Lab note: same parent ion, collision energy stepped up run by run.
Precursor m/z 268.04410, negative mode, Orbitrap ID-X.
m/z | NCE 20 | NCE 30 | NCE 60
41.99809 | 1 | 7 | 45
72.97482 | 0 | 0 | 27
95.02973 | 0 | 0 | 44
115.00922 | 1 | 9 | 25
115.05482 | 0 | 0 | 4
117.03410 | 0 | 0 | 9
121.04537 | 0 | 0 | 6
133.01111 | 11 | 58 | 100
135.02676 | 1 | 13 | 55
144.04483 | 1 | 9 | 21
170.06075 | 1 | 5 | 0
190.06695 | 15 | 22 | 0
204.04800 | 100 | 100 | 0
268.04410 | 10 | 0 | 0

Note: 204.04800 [C11H10NOS-] is the top peak at low CE, replaced by 133.01111 [C8H5S-] once the energy is high.
ADDUCT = [M-H]-
FRAGMENTS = 204.04800 C11H10NOS-; 190.06695 C11H9FNO-; 144.04483 C9H6NO-; 135.02676 C8H7S-; 133.01111 C8H5S-; 115.00922 C4H5NOS-; 95.02973 C6H4F-; 72.97482 C2HOS-
FORMULA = C12H12FNO3S
SMILES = O=C(O)C1CSC(Cc2ccccc2F)C(=O)N1
